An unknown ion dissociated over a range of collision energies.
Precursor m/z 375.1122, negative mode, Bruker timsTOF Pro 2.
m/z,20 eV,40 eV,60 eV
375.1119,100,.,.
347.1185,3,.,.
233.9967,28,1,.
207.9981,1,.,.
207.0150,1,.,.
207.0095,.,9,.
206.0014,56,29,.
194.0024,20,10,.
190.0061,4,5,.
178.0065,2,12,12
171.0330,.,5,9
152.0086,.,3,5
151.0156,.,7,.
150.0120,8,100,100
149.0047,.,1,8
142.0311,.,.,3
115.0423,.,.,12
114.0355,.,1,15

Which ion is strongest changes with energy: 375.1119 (C19H20ClN2O4-) at the low end, 150.0120 (C8H5ClN-) at the high end.
adduct	[M-H]-
fragments	233.9967 C11H5ClNO3-, 206.0014 C10H5ClNO2-, 194.0024 C9H5ClNO2-, 178.0065 C9H5ClNO-, 150.0120 C8H5ClN-, 114.0355 C8H4N-
formula	C19H21ClN2O4
smiles	[nH]1c(C(=O)OCC(=O)N2CCOC3CCCCC32)cc2cc(Cl)ccc12
